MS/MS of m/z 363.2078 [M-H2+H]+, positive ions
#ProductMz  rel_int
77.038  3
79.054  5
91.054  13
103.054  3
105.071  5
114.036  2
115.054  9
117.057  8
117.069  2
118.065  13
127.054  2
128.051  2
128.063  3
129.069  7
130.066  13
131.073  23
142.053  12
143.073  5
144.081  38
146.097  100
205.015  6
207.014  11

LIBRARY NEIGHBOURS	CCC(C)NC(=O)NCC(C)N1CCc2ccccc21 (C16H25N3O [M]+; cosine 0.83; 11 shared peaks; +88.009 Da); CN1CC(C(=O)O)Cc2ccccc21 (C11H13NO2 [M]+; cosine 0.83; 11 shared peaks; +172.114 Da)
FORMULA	C23H28N2O2
FRAGMENTS	146.097 C10H12N+, 144.081 C10H10N+, 142.053 C9H6N2+, 131.073 C9H9N+, 130.066 C9H8N+, 118.065 C8H8N+, 115.054 C9H7+, 91.054 C7H7+
DIAGNOSTIC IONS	91.054 = benzyl/tropylium
GROUPS	amide, aniline nitrogen, benzene ring
SMILES	CC(C(=O)NCC1(c2ccccc2)CCOCC1)N1CCc2ccccc21
INSTRUMENT	Bruker timsTOF Pro 2
COLLISION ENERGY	60 eV
CCS	190.5
